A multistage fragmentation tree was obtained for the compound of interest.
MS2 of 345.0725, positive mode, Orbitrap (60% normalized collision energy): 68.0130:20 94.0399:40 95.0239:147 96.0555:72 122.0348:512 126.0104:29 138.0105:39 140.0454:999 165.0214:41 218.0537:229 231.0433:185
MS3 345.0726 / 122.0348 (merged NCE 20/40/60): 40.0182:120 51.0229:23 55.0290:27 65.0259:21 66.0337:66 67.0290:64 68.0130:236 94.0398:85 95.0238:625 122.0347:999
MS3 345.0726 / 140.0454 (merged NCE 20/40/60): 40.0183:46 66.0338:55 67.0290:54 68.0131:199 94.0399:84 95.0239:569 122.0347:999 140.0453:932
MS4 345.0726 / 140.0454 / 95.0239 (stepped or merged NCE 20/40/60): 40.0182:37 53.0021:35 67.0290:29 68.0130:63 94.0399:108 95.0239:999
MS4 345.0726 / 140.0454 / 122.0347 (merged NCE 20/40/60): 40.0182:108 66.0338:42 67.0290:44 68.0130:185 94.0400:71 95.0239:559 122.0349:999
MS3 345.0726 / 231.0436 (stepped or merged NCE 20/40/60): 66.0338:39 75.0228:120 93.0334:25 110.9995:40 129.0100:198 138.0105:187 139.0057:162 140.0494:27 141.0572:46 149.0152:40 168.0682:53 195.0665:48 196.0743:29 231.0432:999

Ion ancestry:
C14H13ClF3N4O+, minus C9H9ClF3N gives C5H4N3O+
C14H13ClF3N4O+, minus C3H5F3O gives C11H8ClN4+
1. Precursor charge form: [M+H]+
2. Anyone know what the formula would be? C14H12ClF3N4O
3. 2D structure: Clc1ccc(NC(=O)c2cnn3c2NCCC3C(F)(F)F)cc1
